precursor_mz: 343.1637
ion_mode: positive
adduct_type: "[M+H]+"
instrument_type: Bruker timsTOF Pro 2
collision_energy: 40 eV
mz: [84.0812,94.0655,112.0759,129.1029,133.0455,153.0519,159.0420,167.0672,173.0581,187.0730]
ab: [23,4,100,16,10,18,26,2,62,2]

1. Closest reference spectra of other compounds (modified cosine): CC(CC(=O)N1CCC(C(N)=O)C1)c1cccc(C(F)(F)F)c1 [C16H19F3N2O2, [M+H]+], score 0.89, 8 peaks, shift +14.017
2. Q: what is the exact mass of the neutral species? 342.1555
3. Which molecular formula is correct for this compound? C17H21F3N2O2
4. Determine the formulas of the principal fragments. 173.0581 C9H8F3+; 159.0420 C8H6F3+; 112.0759 C6H10NO+
5. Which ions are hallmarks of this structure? 84.0812 = tetrahydropyridinium (piperidine type)
6. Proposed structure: CC(CC(=O)N1CCC(C(N)=O)CC1)c1ccc(C(F)(F)F)cc1
